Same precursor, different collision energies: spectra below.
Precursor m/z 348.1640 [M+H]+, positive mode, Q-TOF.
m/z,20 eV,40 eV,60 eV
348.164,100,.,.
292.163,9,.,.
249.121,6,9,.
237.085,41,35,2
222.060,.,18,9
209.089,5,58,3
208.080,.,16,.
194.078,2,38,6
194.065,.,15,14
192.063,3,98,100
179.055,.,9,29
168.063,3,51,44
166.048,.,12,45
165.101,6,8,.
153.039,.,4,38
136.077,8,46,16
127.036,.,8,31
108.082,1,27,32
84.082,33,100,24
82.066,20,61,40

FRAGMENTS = 166.048 C9H6F2N+, 153.039 C8H5F2N+, 127.036 C7H5F2+, 84.082 C5H10N+, 82.066 C5H8N+
FORMULA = C17H19F2N5O
NAME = 4,6-difluoro-1-[5-methyl-1-(piperidin-4-yl)-1H-1,2,3-triazole-4-carbonyl]-2,3-dihydro-1H-indole
SMILES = Fc1cc(F)cc2c1CCN2C(=O)c1nnn(C2CCNCC2)c1C
